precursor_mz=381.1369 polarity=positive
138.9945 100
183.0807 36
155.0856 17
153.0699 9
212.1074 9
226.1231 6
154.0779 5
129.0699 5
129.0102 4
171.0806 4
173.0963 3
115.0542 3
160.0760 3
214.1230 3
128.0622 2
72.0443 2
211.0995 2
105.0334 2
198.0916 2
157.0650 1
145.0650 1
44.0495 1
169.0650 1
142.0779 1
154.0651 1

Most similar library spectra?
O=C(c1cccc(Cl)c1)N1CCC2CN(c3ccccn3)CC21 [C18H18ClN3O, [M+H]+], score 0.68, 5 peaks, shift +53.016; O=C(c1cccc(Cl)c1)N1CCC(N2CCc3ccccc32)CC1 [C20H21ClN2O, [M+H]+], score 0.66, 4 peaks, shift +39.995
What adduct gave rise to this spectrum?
[M+H]+
Q: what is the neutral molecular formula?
C22H21ClN2O2
Rings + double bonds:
13
Suggested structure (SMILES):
O=C(c1ccc(Cl)cc1)N1CCC(=Cc2ccc(C3=NCCO3)cc2)CC1
Which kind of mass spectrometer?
Orbitrap ID-X
Collision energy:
NCE 60
